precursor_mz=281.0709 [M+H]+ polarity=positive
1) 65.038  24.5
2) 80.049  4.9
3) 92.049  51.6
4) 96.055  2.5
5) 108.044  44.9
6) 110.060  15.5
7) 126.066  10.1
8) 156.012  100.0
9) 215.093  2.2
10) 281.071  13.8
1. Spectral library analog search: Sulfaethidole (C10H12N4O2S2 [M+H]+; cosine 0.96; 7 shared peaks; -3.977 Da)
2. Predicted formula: C11H12N4O3S
3. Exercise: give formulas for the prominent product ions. 156.012 C6H6NO2S+; 126.066 C5H8N3O+; 92.049 C6H6N+
4. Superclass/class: Benzenesulfonamides
5. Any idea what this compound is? Sulfalene
6. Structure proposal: COc1nccnc1NS(=O)(=O)c1ccc(N)cc1
7. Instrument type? Orbitrap ID-X
8. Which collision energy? NCE 20/30/60 merged
